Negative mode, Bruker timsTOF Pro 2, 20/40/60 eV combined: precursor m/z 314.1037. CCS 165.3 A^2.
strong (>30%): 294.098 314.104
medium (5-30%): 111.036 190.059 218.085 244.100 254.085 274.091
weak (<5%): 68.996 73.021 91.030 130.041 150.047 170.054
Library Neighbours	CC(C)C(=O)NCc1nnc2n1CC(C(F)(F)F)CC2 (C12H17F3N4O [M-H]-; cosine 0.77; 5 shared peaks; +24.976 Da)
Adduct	[M-H]-
Candidate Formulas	C13H13F4N5 (+0.9 ppm), C12H18ClN5O3 (+3.7 ppm), C15H22FNOS2 (-5.4 ppm); 47 CHNOPSFCl formulas within 10 ppm
Formula	C13H13F4N5
Fragments	294.098 C13H11F3N5-, 274.091 C13H10F2N5-, 111.036 C5H4FN2-
Smiles	C1CC(C(F)(F)F)Cn2c1nnc2CNc1cccc(F)n1
